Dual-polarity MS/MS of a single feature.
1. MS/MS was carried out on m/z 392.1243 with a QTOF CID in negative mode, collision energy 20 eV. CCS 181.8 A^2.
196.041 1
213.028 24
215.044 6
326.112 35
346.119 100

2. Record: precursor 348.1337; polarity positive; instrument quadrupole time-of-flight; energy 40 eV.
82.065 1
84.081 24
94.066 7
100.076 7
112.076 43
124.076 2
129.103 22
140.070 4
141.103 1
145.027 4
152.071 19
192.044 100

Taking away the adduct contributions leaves 347.1261 from 392.1243 as [M+HCOO]-, 347.1264 from 348.1337 as [M+H]+.
1. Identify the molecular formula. C15H17F4N3O2
2. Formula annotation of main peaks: from the [M+HCOO]- precursor, 346.119 C15H16F4N3O2-, 326.112 C15H15F3N3O2-, 215.044 C9H6F3N2O-, 213.028 C9H4F3N2O-
3. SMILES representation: NC(=O)C1CCCN(C(=O)CNc2cc(C(F)(F)F)ccc2F)C1
4. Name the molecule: 1-(2-{[2-fluoro-5-(trifluoromethyl)phenyl]amino}acetyl)piperidine-3-carboxamide
